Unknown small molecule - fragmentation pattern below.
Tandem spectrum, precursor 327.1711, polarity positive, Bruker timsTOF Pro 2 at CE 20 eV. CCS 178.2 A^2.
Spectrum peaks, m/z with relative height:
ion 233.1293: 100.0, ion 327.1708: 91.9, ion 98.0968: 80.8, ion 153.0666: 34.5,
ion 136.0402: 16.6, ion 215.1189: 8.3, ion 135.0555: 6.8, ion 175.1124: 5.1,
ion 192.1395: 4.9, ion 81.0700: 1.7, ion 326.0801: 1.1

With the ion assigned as [M+H]+, the free molecule has mass 327.1711 - 1.0073 = 326.1638.
10 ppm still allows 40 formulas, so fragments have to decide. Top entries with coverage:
C12H22N8OS +0.3 ppm, 100%
C19H22N2O3 +2.4 ppm, 100%
C11H27ClN6OS -5.3 ppm, 97%
C13H23N6O2P +5.6 ppm, 100%
C12H19FN8O2 +7.1 ppm, 100%
Result: C19H22N2O3 (+2.4 ppm, RDBE 10). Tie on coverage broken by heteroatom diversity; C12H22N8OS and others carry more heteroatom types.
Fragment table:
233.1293 C13H17N2O2+, loss of C6H6O
215.1189 C13H15N2O+, loss of C6H8O2
192.1395 C12H18NO+, loss of C7H5NO2
175.1124 C12H15O+, loss of C7H8N2O2
153.0666 C7H9N2O2+, loss of C12H14O
136.0402 C7H6NO2+, loss of C12H17NO
135.0555 C7H7N2O+, loss of C12H16O2
98.0968 C6H12N+, loss of C13H11NO3
Substructures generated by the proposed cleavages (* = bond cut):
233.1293 *C1CCCCC1NC(=O)c1c[nH]c(C)cc1=O
192.1395 *NC1CCCCC1Oc1ccccc1
175.1124 *C1CCCCC1Oc1ccccc1
153.0666 *NC(=O)c1c[nH]c(C)cc1=O
The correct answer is 6-methyl-4-oxo-N-(2-phenoxycyclohexyl)-1,4-dihydropyridine-3-carboxamide, C19H22N2O3, SMILES Cc1cc(=O)c(C(=O)NC2CCCCC2Oc2ccccc2)c[nH]1.
